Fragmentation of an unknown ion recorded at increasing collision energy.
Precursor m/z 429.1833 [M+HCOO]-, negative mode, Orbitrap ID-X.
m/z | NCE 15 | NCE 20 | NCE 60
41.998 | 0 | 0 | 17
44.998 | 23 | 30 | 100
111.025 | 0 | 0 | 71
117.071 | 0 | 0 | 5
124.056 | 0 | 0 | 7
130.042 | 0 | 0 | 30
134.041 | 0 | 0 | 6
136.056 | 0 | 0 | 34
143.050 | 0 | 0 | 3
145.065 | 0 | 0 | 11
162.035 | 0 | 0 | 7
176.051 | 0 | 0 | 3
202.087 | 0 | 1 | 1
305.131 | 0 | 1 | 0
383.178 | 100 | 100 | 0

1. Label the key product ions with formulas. 383.178 C22H24FN2O3-, 145.065 C10H9O-, 136.056 C8H7FN-, 130.042 C9H6O-, 41.998 CNO-
2. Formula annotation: C22H25FN2O3
3. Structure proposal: O=C(NCC1(C(O)c2ccccc2)CC1)c1cc(F)ccc1N1CCOCC1
